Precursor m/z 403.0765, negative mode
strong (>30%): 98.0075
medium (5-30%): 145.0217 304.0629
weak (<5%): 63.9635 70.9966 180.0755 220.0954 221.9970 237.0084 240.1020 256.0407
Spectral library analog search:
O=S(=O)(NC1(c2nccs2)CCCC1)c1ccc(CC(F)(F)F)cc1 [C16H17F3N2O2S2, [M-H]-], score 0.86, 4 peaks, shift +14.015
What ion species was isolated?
[M-H]-
Possible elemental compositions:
C17H19F3N2O2S2 (-0.6 ppm), C10H22FN6O4PS2 (-6.9 ppm), C12H19F3N4O4S2 (+9.4 ppm); 235 CHNOPSFCl formulas within 10 ppm
Assigned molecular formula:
C17H19F3N2O2S2
Exercise: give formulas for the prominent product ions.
304.0629 C13H13F3NO2S-, 98.0075 C4H4NS-
Connectivity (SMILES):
c1sc(C2(NS(=O)(=O)Cc3cccc(C(F)(F)F)c3)CCCC2)nc1C
MS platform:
Bruker timsTOF Pro 2
Collision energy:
40 eV
CCS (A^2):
187.7
